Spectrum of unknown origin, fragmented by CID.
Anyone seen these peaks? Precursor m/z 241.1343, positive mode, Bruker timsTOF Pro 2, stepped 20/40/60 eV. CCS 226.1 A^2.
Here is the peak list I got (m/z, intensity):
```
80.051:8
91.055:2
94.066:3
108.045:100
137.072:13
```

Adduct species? [M+H]+. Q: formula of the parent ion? C15H17N2O+. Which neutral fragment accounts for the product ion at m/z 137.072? C8H8. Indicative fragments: 91.055 = benzyl/tropylium. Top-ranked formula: C15H16N2O. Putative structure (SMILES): c1cccc(C2CCN2C(=O)c2c[nH]c(C)c2)c1. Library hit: 2-methyl-4-(2-phenylazetidine-1-carbonyl)-1H-pyrrole.
